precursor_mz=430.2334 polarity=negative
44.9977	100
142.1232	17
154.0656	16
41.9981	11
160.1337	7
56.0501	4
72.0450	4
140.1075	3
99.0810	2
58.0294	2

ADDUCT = [M+HCOO]-
CANDIDATE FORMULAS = C15H28FN9O2 (+0.5 ppm), C22H31N3O3 (-3.5 ppm), C14H33ClFN7O2 (-4.2 ppm); 20 CHNOPSFCl formulas within 5 ppm
FORMULA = C22H31N3O3
FRAGMENTS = 154.0656 C11H8N-, 142.1232 C8H16NO-, 41.9981 CNO-
SMILES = CC(NC(=O)NC(CO)CC(O)C(C)(C)C)c1ccc(-c2ccncc2)cc1
INSTRUMENT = Orbitrap ID-X
COLLISION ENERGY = NCE 60%
